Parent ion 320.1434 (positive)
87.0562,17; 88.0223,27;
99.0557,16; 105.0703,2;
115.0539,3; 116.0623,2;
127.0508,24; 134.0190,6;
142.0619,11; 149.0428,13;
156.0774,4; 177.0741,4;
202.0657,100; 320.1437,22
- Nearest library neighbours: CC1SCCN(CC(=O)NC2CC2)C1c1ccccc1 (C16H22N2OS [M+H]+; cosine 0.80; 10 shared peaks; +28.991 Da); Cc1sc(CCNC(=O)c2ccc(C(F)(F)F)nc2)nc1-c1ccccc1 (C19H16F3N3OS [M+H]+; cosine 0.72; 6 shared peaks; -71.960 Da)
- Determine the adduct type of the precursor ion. [M+H]+
- what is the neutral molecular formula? C16H21N3O2S
- Ring/double-bond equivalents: 8
- Substructures: amide; imide; tertiary amine; urea; thioether; benzene ring
- Compound: 1-[2-(2-methyl-3-phenylthiomorpholin-4-yl)acetyl]imidazolidin-2-one
- SMILES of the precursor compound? CC1SCCN(CC(=O)N2CCNC2=O)C1c1ccccc1
- Which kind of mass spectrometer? Bruker timsTOF Pro 2
- Collision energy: 20/40/60 eV combined
- CCS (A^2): 172.8
